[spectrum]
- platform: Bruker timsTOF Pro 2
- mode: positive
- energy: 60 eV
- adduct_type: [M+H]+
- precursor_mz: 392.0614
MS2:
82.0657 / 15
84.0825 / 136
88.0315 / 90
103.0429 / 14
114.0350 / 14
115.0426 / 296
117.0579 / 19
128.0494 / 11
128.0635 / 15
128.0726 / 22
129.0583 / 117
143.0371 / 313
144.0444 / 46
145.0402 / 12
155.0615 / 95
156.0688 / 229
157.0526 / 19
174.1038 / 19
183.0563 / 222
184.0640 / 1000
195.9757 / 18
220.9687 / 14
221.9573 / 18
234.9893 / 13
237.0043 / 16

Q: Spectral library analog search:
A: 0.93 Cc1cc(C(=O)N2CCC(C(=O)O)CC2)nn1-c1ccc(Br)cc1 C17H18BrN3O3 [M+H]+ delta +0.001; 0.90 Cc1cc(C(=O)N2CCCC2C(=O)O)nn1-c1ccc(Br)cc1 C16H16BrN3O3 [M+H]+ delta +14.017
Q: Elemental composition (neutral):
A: C17H18BrN3O3
Q: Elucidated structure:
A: c1cc(Br)ccc1-n1nc(C(=O)N2CCC(C)(C(=O)O)C2)cc1C
